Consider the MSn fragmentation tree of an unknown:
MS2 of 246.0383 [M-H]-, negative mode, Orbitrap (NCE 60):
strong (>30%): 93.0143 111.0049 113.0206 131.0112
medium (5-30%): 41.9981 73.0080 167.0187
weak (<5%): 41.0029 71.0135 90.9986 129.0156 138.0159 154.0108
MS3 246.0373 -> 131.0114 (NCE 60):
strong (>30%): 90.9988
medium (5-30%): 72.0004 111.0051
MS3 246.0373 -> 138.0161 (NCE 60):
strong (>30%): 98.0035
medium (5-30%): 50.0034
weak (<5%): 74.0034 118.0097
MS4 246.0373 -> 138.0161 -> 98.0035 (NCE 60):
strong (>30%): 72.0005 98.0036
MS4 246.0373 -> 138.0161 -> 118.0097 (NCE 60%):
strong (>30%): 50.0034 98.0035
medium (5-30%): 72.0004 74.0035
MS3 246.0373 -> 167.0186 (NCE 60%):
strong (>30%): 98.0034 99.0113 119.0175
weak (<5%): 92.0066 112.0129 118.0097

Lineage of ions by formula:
C10H7F3NO3- -(C4H5NO3)-> C6H2F3-
C10H7F3NO3- -(C3H5FO3)-> C7H2F2N- -(F2H2)-> C7N-
C10H7F3NO3- -(C3H5FO3)-> C7H2F2N- -(FH)-> C7HFN-
C10H7F3NO3- -(C2H4FO2)-> C8H3F2NO-
FORMULA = C10H8F3NO3
SMILES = CC(NC(=O)c1ccc(F)c(F)c1F)C(=O)O
